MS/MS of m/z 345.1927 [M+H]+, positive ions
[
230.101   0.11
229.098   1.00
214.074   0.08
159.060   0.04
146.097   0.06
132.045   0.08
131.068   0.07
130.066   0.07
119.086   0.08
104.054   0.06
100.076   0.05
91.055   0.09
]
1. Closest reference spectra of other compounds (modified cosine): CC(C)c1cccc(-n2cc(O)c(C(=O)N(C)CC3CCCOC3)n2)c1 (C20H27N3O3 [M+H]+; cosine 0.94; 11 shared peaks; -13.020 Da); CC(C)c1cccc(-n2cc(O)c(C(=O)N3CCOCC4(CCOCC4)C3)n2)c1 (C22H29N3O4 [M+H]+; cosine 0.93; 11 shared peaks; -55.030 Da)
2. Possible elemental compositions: C18H24N4O3 (+1.7 ppm), C10H29ClN8OS (-5.6 ppm), C12H29ClN4O5 (+8.1 ppm); 43 CHNOPSFCl formulas within 10 ppm
3. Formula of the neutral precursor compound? C18H24N4O3
4. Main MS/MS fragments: 229.098 C13H13N2O2+; 214.074 C12H10N2O2+; 119.086 C9H11+; 100.076 C5H10NO+; 91.055 C7H7+
5. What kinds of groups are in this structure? amide; benzene ring; pyrazole
6. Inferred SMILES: CC(C)c1cccc(-n2cc(O)c(C(=O)NCCC(=O)N(C)C)n2)c1
7. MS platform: Bruker timsTOF Pro 2
8. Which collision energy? 60 eV
9. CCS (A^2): 195.7
